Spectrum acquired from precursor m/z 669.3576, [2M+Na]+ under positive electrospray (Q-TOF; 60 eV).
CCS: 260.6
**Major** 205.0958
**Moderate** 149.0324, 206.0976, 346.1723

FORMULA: C16H25N3O4
PRECURSOR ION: C32H50N6NaO8+
RDBE: 6
SMILES: O1CCC(N(CC(=O)O)C(=O)c2cc(C)n(C(C)(C)C)n2)CC1
